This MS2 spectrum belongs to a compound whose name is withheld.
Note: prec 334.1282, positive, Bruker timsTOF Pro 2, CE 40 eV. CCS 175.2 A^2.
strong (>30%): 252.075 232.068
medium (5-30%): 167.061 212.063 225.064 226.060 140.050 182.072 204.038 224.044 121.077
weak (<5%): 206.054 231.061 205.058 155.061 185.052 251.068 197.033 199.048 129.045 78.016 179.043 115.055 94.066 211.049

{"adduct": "[M+H]+", "formula": "C16H14F3N5", "name": "4-[3-(4-methyl-1H-pyrazol-1-yl)azetidin-1-yl]-2-(trifluoromethyl)quinazoline", "smiles": "c1nn(C2CN(c3nc(C(F)(F)F)nc4ccccc34)C2)cc1C"}
